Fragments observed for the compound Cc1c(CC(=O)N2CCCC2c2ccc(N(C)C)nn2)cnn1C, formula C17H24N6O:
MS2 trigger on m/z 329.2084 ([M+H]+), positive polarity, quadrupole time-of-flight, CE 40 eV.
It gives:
106.0657 (3)
109.0766 (13)
124.0880 (4)
131.0616 (3)
132.0691 (5)
133.0769 (13)
137.0715 (2)
148.0884 (2)
160.0876 (3)
161.0957 (15)
164.1193 (6)
174.1027 (6)
176.1190 (100)
178.0991 (3)
193.1442 (5)
195.1241 (3)
CCS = 180.5
